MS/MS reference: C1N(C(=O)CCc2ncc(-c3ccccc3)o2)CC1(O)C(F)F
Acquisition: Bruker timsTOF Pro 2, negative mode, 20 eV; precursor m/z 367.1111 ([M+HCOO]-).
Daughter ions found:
large, > 30 %:
281.093, 321.104
medium, 5–30 %:
301.101, 303.098
small, ≤ 5 %:
93.016, 94.995, 102.036, 144.046, 197.075, 238.089, 283.088, 322.111, 324.077
Collision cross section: 183.2
